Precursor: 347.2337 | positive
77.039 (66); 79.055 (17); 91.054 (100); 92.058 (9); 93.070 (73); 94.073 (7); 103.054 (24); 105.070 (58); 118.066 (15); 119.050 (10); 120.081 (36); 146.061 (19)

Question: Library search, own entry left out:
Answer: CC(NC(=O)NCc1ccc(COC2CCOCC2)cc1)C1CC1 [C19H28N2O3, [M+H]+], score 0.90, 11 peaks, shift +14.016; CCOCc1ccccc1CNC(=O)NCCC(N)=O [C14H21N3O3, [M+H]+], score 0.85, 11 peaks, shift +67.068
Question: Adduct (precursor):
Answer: [M+H]+
Question: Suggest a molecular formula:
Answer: C20H30N2O3
Question: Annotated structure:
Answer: CC(NC(=O)NCc1ccc(COC2CCOCC2)cc1)C1CCC1
Question: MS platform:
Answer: Bruker timsTOF Pro 2
Question: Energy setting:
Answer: 60 eV
Question: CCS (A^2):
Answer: 194.6
